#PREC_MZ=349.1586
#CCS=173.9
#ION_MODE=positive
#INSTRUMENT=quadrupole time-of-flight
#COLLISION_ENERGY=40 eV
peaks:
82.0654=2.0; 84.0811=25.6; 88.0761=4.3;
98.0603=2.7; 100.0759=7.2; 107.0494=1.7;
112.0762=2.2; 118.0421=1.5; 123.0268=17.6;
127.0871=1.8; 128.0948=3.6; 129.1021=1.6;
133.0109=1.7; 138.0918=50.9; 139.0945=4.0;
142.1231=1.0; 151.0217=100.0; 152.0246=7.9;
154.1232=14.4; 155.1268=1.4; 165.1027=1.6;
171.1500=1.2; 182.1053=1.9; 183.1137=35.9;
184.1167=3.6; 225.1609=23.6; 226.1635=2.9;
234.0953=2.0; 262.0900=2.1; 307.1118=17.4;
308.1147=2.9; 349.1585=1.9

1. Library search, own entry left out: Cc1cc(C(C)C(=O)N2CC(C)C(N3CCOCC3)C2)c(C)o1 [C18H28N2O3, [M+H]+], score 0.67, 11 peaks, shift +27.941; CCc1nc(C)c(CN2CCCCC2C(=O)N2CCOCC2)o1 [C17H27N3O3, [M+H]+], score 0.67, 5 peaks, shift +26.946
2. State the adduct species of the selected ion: [M+H]+
3. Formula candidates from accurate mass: C8H20ClF3N10 (+0.1 ppm), C18H24N2O3S (+1.6 ppm), C9H25ClN6O6 (-3.1 ppm), C12H25N6O2PS (+4.6 ppm); 68 CHNOPSFCl formulas within 10 ppm
4. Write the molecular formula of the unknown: C18H24N2O3S
5. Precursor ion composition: C18H25N2O3S+
6. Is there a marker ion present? 100.0759 = methylene-morpholinium
7. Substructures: amide; tertiary amine; thioether; benzene ring; morpholine; pyrrolidine
8. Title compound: 4-[1-(2,3-dihydro-1,4-benzoxathiine-2-carbonyl)-4-methylpyrrolidin-3-yl]morpholine
9. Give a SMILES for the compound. CC1CN(C(=O)C2CSc3ccccc3O2)CC1N1CCOCC1
